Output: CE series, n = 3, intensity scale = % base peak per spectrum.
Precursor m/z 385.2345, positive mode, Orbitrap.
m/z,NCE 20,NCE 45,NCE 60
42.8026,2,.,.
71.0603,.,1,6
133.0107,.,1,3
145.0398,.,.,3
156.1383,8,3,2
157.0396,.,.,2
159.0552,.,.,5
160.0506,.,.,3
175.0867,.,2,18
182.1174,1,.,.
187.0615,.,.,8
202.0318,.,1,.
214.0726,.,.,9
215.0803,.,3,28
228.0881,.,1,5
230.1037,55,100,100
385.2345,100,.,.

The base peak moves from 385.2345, C20H29N6O2+, at the lowest energy to 230.1037, C11H12N5O+, at the highest.
Note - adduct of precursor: [M+H]+. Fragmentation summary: 230.1037 C11H12N5O+, 175.0867 C10H11N2O+. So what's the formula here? C20H28N6O2. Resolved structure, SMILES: CN(C)c1ncn(-c2cccc(NC(=O)N3CCC(C4CCOCC4)C3)c2)n1.
